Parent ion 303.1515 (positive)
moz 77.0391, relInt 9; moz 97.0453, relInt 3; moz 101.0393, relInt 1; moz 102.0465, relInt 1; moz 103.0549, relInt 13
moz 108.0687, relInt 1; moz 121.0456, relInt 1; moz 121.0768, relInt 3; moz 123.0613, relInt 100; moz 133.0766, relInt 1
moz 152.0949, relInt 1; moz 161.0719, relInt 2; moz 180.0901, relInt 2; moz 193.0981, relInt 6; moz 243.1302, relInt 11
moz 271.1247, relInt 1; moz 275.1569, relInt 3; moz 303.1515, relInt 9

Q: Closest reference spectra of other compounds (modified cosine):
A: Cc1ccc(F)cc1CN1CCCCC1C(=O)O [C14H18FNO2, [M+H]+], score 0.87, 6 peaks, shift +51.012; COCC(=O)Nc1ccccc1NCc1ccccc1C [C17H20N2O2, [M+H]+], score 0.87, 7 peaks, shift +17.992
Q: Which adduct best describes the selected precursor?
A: [M+H]+
Q: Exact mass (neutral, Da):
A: 302.1431
Q: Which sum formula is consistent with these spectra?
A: C17H19FN2O2
Q: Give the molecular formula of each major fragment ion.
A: 243.1302 C15H16FN2+; 193.0981 C10H13N2O2+; 123.0613 C8H8F+; 77.0391 C6H5+
Q: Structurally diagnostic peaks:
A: 77.0391 = phenyl
Q: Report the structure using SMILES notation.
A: COCC(=O)Nc1cccc(NCc2cc(F)ccc2C)c1
Q: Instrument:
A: Bruker timsTOF Pro 2
Q: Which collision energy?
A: stepped 20/40/60 eV
Q: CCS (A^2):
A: 176.7
